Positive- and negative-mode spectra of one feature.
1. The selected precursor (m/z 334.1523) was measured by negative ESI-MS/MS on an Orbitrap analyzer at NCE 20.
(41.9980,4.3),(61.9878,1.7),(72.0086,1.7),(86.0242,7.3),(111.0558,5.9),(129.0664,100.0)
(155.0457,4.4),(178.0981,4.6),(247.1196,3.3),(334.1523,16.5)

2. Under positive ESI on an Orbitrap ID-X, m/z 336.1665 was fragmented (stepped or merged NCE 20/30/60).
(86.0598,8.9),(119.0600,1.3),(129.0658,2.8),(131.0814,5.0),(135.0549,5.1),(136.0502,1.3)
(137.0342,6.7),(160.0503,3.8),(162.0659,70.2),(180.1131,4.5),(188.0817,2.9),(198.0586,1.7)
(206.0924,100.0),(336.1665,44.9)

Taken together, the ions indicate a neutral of 335.1596 from 334.1523 as [M-H]-, 335.1592 from 336.1665 as [M+H]+.
{"formula": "C15H21N5O4", "fragments": "from the [M+H]+ precursor, 206.0924 C10H12N3O2+; 162.0659 C8H8N3O+; 137.0342 C6H5N2O2+; 135.0549 C7H7N2O+; 86.0598 C4H8NO+", "smiles": "NC(=O)C1CN(C(=O)Nc2ccc(N3CCOCC3)nc2)CCO1"}
